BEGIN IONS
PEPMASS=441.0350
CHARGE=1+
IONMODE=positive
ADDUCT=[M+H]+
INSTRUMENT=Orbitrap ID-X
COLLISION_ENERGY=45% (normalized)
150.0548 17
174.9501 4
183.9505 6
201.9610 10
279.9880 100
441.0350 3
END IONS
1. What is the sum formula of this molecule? C20H14BrFN4O2
2. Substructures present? aniline nitrogen; benzene ring; imidazole; aryl fluoride; aryl bromide
3. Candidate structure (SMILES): Fc1ccc(-c2nc3cnc(Br)cn3c2Nc2ccc3c(c2)OCCO3)cc1
